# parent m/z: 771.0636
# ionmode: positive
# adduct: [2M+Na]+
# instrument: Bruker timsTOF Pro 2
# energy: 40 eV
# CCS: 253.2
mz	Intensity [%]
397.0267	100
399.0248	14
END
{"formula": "C15H13F3N2O2S2", "precursor_ion": "C30H26F6N4NaO4S4+"}
